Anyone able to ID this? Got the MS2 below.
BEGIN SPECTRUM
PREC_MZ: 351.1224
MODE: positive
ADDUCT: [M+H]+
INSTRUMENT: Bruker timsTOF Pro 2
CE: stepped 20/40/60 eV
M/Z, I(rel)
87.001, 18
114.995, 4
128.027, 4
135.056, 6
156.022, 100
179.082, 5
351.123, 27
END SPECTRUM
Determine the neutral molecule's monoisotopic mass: 350.1146. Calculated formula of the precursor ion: C16H20ClN4O3+. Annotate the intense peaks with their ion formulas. 179.082 C9H11N2O2+, 156.022 C7H7ClNO+, 135.056 C7H7N2O+, 128.027 C6H7ClN+. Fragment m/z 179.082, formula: C9H11N2O2+. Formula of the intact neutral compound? C16H19ClN4O3. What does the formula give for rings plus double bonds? 9. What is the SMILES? COc1ncc(CNC(=O)c2n[nH]c3c2CC(C)OC3C)cc1Cl.
